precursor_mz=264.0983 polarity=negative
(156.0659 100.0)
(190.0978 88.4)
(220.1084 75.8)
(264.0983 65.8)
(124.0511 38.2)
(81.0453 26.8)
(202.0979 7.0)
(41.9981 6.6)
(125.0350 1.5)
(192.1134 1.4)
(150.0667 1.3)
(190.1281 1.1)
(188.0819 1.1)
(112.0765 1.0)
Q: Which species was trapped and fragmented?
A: [M-H]-
Q: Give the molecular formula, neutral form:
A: C12H15N3O4
Q: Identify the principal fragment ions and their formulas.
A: 220.1084 C11H14N3O2-; 202.0979 C11H12N3O-; 190.0978 C10H12N3O-; 156.0659 C7H10NO3-; 124.0511 C5H6N3O-; 81.0453 C4H5N2-; 41.9981 CNO-
Q: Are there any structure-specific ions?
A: 41.9981 = cyanate
Q: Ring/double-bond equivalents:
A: 7
Q: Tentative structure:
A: Cc1nc(C(=O)N2CC3COCC3(C(=O)O)C2)c[nH]1
Q: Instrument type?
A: Orbitrap ID-X
Q: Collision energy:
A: NCE 30%
